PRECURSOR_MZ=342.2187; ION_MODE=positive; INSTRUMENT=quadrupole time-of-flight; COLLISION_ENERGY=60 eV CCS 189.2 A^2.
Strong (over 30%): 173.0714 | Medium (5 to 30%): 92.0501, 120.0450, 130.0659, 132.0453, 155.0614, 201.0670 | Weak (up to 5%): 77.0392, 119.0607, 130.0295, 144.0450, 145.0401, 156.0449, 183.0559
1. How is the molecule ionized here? [M+H]+
2. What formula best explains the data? C20H27N3O2
3. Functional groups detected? amide, benzene ring, pyrimidine, long alkyl chain
4. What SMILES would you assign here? CN(C(=O)CCc1nc2ccccc2c(=O)[nH]1)C1CCCCCCC1
